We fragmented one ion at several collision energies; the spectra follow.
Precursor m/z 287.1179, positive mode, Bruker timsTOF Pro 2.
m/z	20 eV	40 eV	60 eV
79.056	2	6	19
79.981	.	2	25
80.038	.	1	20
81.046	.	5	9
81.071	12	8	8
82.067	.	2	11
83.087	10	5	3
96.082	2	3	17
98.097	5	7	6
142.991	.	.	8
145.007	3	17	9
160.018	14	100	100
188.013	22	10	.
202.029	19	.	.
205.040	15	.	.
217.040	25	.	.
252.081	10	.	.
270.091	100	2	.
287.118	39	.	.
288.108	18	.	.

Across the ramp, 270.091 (C11H16N3O3S+) is the base peak at the low end and 160.018 (C4H6N3O2S+) at the high end.
ADDUCT: [M+H]+
FRAGMENTS: 270.091 C11H16N3O3S+; 217.040 C6H9N4O3S+; 205.040 C5H9N4O3S+; 202.029 C6H8N3O3S+; 188.013 C5H6N3O3S+; 160.018 C4H6N3O2S+; 145.007 C4H5N2O2S+; 96.082 C6H10N+
FORMULA: C11H18N4O3S
SMILES: n1(CC(=O)N2CCC2C(C)C)cc(S(N)(=O)=O)cn1
